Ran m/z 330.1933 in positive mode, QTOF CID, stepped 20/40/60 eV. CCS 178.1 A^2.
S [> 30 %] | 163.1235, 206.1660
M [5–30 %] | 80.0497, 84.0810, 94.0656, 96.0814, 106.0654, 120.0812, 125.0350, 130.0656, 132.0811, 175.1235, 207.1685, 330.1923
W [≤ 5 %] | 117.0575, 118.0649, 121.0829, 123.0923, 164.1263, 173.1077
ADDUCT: [M+H]+
FORMULA: C17H23N5O2
SMILES: Cc1cc(NC(=O)N(C)CC2CCN(C)C2c2cccnc2)no1
